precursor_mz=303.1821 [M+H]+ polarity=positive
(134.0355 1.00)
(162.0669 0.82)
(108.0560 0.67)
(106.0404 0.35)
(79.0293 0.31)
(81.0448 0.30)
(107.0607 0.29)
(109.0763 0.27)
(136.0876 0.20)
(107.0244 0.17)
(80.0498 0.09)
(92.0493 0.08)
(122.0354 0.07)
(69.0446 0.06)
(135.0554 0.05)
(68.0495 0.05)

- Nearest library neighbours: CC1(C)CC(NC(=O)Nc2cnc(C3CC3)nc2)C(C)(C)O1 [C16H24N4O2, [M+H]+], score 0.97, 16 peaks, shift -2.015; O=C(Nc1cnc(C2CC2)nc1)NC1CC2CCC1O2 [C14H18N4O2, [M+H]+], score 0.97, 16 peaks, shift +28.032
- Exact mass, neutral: 302.1743
- Which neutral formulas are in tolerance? C16H22N4O2 (+1.8 ppm), C13H26N4O2S (-9.3 ppm), C14H21F3N4 (+9.9 ppm); 16 CHNOPSFCl formulas within 10 ppm
- Empirical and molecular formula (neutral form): C16H22N4O2
- Assign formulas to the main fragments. 162.0669 C8H8N3O+; 134.0355 C6H4N3O+; 108.0560 C5H6N3+
- From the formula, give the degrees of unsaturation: 8
- Structure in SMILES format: O=C(Nc1cnc(C2CC2)nc1)NC1CCOC(C2CC2)C1
- MS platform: Bruker timsTOF Pro 2
- CE: 60 eV
- Collision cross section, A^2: 185.6
